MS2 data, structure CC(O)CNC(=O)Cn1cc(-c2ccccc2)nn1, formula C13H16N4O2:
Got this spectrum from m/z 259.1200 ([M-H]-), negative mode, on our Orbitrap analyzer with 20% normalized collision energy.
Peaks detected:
> 30 %:
173.071 187.087
5–30 %:
100.040 116.050 118.066 129.066 130.066 157.077 213.103 231.113 259.119
≤ 5 %:
127.051 132.081 148.076
